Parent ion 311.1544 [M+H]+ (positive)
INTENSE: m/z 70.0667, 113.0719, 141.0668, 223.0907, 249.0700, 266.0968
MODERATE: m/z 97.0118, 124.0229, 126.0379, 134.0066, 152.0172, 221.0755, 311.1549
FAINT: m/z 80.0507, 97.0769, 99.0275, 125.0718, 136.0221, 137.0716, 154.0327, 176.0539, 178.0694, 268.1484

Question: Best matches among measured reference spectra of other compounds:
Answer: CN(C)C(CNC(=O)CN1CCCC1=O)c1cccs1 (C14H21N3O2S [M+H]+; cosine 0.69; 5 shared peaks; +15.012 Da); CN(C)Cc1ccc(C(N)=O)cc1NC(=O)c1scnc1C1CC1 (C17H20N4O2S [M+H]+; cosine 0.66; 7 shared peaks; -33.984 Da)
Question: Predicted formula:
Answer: C14H22N4O2S
Question: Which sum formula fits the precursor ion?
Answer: C14H23N4O2S+
Question: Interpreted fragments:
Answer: 266.0968 C12H16N3O2S+; 223.0907 C11H15N2OS+; 113.0719 C5H9N2O+
Question: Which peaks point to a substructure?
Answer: 70.0667 = pyrrolinium (proline/pyrrolidine immonium)
Question: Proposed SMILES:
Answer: CN(C)C(CNC(=O)N1CCCC1C(N)=O)c1cccs1
Question: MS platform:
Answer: Bruker timsTOF Pro 2
Question: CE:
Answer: 20/40/60 eV combined
Question: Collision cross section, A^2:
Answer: 167.1
